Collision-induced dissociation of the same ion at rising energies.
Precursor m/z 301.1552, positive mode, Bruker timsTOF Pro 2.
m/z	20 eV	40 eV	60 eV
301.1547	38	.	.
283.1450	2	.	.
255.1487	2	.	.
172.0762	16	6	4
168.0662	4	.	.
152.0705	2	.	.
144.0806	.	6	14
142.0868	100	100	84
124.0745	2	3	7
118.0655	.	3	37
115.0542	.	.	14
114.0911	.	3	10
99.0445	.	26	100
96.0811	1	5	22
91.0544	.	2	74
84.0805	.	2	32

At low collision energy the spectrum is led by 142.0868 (C7H12NO2+); at high energy, 99.0445 (C5H7O2+) takes over.
1. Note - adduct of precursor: [M+H]+
2. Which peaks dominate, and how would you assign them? 172.0762 C11H10NO+, 144.0806 C10H10N+, 142.0868 C7H12NO2+, 118.0655 C8H8N+, 114.0911 C6H12NO+, 99.0445 C5H7O2+, 96.0811 C6H10N+, 91.0544 C7H7+
3. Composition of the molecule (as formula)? C17H20N2O3
4. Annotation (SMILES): N1(Cc2cc(-c3ccc(C)cc3)no2)CCCC(C(=O)O)C1
5. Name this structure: 1-{[3-(4-methylphenyl)-1,2-oxazol-5-yl]methyl}piperidine-3-carboxylic acid
